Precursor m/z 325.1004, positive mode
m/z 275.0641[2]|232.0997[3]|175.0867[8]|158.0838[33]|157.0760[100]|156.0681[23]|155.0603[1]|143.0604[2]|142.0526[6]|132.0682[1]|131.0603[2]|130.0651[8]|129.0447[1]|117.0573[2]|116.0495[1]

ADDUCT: [M+H]+
CANDIDATE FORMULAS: C10H17F5N2O2S (+0.1 ppm), C18H16N2O2S (-0.4 ppm), C8H14F2N8O2S (+0.8 ppm), C7H16ClF3N6O3 (+2.1 ppm), C7H19ClF2N6O2S (-4.8 ppm); 37 CHNOPSFCl formulas within 5 ppm
FORMULA: C18H16N2O2S
SMILES: c1(C)nc2ccccc2nc1CSc1ccccc1C(=O)OC
INSTRUMENT: Orbitrap ID-X
COLLISION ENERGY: NCE 60
